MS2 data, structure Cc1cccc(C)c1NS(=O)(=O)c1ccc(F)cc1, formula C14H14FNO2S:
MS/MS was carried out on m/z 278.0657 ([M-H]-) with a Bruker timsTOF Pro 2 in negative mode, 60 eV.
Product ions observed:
| m/z | rel. int. |
|---|---|
| 95.030 | 999 |
| 111.025 | 50 |
| 120.082 | 88 |
| 158.992 | 76 |
CCS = 156.5
